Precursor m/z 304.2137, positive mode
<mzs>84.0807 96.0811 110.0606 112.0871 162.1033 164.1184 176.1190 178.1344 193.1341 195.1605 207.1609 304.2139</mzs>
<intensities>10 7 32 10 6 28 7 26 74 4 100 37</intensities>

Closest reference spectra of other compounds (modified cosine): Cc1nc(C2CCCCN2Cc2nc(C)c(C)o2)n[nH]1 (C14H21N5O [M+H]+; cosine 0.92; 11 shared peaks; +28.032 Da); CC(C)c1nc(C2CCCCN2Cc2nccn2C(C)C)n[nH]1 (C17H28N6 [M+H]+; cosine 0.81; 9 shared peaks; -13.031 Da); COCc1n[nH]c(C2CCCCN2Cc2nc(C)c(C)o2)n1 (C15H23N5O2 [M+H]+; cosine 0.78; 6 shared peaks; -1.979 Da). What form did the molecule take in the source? [M+H]+. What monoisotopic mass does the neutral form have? 303.2059. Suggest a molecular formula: C16H25N5O. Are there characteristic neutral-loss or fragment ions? 84.0807 = tetrahydropyridinium (piperidine type). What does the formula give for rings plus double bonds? 7. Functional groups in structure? tertiary amine, piperidine. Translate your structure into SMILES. CC(C)c1nc(C2CCCCN2Cc2nc(C)c(C)o2)n[nH]1. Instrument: Bruker timsTOF Pro 2. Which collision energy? 20/40/60 eV combined. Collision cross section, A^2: 175.3.
